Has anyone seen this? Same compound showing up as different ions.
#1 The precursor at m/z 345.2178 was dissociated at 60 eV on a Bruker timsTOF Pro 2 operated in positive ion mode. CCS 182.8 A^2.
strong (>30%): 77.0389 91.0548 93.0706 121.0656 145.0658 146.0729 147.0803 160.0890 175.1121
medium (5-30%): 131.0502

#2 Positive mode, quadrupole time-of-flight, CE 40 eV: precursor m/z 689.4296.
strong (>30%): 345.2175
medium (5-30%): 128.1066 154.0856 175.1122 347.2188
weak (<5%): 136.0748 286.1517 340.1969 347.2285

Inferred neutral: 344.2105 from 345.2178 as [M+H]+, 344.2112 from 689.4296 as [2M+H]+
formula	C20H28N2O3
fragments	from the [2M+H]+ precursor, 345.2175 C20H29N2O3+, 175.1122 C12H15O+, 154.0856 C8H12NO2+, 128.1066 C7H14NO+
smiles	COc1ccc2c(c1)CCCC2CNC(=O)N1C2CCC1CC(O)C2
